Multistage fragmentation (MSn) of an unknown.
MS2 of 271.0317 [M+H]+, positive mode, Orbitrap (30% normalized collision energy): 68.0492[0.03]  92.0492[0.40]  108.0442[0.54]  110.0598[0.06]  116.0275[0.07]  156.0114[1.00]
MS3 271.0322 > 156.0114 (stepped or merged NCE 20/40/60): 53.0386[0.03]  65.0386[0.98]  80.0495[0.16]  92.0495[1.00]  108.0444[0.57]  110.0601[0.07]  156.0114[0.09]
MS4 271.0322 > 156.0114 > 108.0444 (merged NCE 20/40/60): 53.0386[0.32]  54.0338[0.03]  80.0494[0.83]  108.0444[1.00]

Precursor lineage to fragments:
C9H11N4O2S2+ -(C3H5N3S)-> C6H6NO2S+ -(OS)-> C6H6NO+
{"formula": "C9H10N4O2S2", "class": "Benzene and substituted derivatives / Benzenesulfonamides", "smiles": "Cc1nnc(NS(=O)(=O)c2ccc(N)cc2)s1", "name": "sulfamethizole"}
